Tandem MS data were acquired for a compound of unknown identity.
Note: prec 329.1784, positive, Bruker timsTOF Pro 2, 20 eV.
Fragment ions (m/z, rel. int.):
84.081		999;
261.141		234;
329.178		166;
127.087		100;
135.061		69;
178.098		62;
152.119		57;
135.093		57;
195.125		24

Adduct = [M+H]+
Formula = C18H21FN4O
Smiles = c1cc(F)c2c(c1)C(NC(=O)N1CCCCC1c1cn[nH]c1)CC2
Name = N-(4-fluoro-2,3-dihydro-1H-inden-1-yl)-2-(1H-pyrazol-4-yl)piperidine-1-carboxamide
